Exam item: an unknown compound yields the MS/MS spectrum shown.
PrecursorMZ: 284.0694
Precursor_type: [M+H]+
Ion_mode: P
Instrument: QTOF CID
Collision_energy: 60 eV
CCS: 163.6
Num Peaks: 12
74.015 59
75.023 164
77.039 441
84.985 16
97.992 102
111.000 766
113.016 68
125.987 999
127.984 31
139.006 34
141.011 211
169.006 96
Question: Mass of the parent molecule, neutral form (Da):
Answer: 283.0611
Question: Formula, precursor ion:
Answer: C13H15ClNO4+
Question: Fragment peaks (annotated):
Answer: 125.987 C6H3ClO+; 111.000 C6H4Cl+; 77.039 C6H5+
Question: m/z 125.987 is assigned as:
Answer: C6H3ClO+
Question: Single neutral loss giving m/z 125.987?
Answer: C7H12NO3
Question: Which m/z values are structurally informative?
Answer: 77.039 = phenyl
Question: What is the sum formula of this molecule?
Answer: C13H14ClNO4
Question: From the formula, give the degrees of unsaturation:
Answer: 7
Question: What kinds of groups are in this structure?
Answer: carboxylic acid, amide, methoxy, benzene ring, pyrrolidine, aryl chloride
Question: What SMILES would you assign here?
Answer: c1(OC)cc(C(=O)N2CCC(C(=O)O)C2)ccc1Cl
Question: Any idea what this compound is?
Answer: 1-(4-chloro-3-methoxybenzoyl)pyrrolidine-3-carboxylic acid
